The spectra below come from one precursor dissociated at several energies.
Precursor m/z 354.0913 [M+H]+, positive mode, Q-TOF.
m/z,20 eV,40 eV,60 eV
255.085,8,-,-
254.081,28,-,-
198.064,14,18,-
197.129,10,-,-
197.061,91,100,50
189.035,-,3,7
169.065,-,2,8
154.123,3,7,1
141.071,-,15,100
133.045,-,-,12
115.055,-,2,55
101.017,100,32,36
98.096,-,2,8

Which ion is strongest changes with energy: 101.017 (C3H5N2S+) at the low end, 141.071 (C11H9+) at the high end.
Key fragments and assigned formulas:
254.081 C15H12NO3+, 197.061 C13H9O2+, 141.071 C11H9+, 101.017 C3H5N2S+
Give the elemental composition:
C18H15N3O3S
Candidate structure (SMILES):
O=C(CNC(=O)c1ccc(Oc2ccccc2)cc1)Nc1nccs1
